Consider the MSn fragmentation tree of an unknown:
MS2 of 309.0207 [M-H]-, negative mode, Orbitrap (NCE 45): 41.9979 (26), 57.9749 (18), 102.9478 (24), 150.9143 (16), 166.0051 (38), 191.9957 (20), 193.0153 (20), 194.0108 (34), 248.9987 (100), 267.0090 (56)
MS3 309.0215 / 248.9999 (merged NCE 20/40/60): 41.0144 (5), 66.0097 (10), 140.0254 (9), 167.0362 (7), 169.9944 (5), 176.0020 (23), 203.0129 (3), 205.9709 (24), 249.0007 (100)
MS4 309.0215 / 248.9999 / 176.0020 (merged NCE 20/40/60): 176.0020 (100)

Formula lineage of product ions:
C12H10ClN4O2S-, minus C2H4O2 gives C10H6ClN4S-, minus C2H3NS gives C8H3ClN3-
Q: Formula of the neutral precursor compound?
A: C12H11ClN4O2S
Q: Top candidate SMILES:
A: CSc1nc(=O)c(-c2cc(Cl)ccc2NC(C)=O)n[nH]1
